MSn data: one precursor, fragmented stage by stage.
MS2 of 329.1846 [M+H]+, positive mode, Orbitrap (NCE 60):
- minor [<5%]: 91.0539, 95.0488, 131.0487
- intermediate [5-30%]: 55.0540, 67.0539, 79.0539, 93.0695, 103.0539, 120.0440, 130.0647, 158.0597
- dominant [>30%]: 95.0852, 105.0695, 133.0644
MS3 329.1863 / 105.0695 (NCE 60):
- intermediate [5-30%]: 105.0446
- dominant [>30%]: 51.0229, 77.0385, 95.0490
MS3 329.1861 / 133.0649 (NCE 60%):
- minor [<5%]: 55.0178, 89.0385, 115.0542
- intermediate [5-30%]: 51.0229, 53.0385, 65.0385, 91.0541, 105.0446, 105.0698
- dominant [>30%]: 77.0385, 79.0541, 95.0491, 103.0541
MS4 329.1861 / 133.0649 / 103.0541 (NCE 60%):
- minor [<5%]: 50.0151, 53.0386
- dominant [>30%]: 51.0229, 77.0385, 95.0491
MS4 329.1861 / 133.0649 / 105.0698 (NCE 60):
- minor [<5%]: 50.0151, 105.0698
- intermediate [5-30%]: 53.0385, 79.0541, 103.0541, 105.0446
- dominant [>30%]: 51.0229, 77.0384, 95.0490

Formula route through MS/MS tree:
C19H25N2O3+, minus C11H16N2O3 gives C8H9+
C19H25N2O3+, minus C10H16N2O2 gives C9H9O+, minus CH2O gives C8H7+
C19H25N2O3+, minus C10H16N2O2 gives C9H9O+, minus CO gives C8H9+
Q: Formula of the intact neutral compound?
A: C19H24N2O3
Q: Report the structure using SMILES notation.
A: COCCC1(c2nc(C3CCOc4ccccc43)no2)CCCC1
